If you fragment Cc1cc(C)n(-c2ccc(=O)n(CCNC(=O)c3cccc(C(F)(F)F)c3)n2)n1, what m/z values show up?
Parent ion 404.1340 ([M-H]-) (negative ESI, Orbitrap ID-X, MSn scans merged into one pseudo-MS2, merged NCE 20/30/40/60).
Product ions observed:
189.0778=100 (C9H9N4O-)
148.0514=4 (C7H6N3O-)
133.0769=9
131.0614=2
95.0614=6 (C5H7N2-)
94.0536=3
92.0505=5 (C6H6N-)
81.0458=2 (C4H5N2-)
81.0220=2
65.0031=3
